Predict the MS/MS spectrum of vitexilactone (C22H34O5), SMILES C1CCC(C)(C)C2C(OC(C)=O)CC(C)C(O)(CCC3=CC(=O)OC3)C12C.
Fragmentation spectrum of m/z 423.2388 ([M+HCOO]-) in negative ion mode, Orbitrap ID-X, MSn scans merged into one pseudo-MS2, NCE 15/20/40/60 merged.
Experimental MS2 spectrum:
(44.998, 100.0),(59.014, 33.6)
(111.045, 3.1),(317.210, 4.0)
(377.231, 7.3),(423.237, 12.1)
